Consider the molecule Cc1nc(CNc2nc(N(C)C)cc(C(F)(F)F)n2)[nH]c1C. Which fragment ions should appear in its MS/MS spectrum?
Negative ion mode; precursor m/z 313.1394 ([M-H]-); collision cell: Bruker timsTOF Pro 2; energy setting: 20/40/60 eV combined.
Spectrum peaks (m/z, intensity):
"m/z","abundance","label"
"205.071","100","C7H8F3N4-"
"162.029","2","C5H3F3N3-"
"160.013","6","C5HF3N3-"
"135.067","6","C6H7N4-"
